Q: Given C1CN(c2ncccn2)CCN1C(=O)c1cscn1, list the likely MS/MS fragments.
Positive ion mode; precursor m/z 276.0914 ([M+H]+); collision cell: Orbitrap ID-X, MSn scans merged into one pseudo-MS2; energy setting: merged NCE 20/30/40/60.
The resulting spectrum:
Minor, <5%	111.996
Intermediate, 5-30%	233.049 [C10H9N4OS+]	122.071 [C6H8N3+]	97.040	83.990 [C3H2NS+]	56.979	45.033
Dominant, >30%	276.091 [C12H14N5OS+]	155.027 [C6H7N2OS+]	129.996	111.985 [C4H2NOS+]	111.001 [C4H3N2S+]
